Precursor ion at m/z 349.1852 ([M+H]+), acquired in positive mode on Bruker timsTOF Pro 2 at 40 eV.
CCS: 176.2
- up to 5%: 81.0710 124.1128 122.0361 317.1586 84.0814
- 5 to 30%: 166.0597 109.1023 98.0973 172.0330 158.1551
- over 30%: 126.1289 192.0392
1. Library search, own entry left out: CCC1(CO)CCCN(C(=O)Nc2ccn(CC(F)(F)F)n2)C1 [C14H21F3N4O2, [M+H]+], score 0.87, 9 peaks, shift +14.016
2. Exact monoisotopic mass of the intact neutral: 348.1773
3. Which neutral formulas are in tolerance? C15H23F3N4O2 (+1.8 ppm), C17H29FO4S (+2.5 ppm), C17H30ClFN2S (-6.6 ppm); 43 CHNOPSFCl formulas within 10 ppm
4. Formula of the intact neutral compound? C15H23F3N4O2
5. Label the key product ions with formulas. 192.0392 C6H5F3N3O+, 166.0597 C5H7F3N3+, 126.1289 C8H16N+, 109.1023 C8H13+, 98.0973 C6H12N+
6. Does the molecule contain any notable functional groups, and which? methoxy, urea, pyrrolidine, pyrazole, trifluoromethyl
7. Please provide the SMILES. CCCC1(COC)CCCN1C(=O)Nc1ccn(CC(F)(F)F)n1
